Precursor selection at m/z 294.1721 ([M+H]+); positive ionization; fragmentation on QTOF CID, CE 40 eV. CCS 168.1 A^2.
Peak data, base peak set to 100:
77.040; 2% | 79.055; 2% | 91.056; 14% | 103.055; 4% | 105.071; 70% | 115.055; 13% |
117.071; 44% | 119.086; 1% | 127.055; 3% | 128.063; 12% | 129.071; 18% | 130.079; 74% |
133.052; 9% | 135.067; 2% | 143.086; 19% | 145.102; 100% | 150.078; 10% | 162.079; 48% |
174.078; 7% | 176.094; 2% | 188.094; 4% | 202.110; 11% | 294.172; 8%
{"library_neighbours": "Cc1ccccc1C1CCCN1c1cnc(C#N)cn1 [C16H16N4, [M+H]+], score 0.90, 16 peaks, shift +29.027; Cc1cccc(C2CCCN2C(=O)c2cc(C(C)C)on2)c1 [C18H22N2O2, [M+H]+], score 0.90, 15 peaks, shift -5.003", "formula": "C17H19N5", "fragments": "162.079 C7H8N5+; 145.102 C11H13+; 130.079 C10H10+; 117.071 C9H9+; 105.071 C8H9+", "diagnostic_ions": "91.056 = benzyl/tropylium", "groups": "benzene ring, pyrrolidine, pyrazole, pyrimidine", "smiles": "Cc1cccc(C2CCCN2c2ncnc3c2cnn3C)c1", "name": "1-{1-methyl-1H-pyrazolo[3,4-d]pyrimidin-4-yl}-2-(3-methylphenyl)pyrrolidine"}
